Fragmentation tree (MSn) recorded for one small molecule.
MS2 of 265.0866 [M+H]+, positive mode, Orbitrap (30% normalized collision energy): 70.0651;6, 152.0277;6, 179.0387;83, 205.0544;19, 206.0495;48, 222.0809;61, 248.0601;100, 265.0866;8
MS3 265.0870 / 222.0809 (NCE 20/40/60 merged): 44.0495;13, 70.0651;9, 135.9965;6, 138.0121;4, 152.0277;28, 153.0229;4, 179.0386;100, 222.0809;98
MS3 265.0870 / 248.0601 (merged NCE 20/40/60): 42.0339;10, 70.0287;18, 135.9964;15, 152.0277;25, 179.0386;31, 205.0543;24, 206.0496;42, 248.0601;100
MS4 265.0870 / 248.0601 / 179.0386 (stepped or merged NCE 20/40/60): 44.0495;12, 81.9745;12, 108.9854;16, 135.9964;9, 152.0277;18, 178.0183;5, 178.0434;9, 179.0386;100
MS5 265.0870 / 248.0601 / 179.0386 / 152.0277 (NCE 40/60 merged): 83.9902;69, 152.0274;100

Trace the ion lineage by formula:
C10H13N6OS+, minus CHNO gives C9H12N5S+
C10H13N6OS+, minus H3N gives C10H10N5OS+, minus C3H3NO gives C7H7N4S+, minus CHN gives C6H6N3S+
Formula: C10H12N6OS
Smiles: NC(=O)N1CCN(c2ncnc3scnc23)CC1
